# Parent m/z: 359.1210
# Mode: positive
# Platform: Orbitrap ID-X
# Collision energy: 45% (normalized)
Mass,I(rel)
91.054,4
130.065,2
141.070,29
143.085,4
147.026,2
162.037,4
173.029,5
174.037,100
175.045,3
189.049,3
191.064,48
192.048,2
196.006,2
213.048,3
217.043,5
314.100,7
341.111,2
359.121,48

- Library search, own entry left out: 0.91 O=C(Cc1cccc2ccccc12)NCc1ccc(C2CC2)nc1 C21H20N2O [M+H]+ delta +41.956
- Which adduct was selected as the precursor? [M+H]+
- Possible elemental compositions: C21H20ClFO2 (+0.4 ppm), C22H18N2OS (-0.7 ppm), C12H23ClN2O8 (-1.6 ppm), C11H15FN8O5 (-3.4 ppm), C16H20ClF5O (+4.0 ppm); 52 CHNOPSFCl formulas within 5 ppm
- What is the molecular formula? C22H18N2OS
- Give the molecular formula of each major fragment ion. 217.043 C11H9N2OS+, 191.064 C10H11N2S+, 174.037 C10H8NS+, 173.029 C10H7NS+, 162.037 C9H8NS+, 143.085 C11H11+, 141.070 C11H9+, 91.054 C7H7+
- Diagnostic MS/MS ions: 91.054 = benzyl/tropylium
- Anyone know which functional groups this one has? amide, benzene ring, pyridine, thiophene
- Structural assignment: O=C(Cc1cccc2ccccc12)NCc1cncc(-c2ccsc2)c1
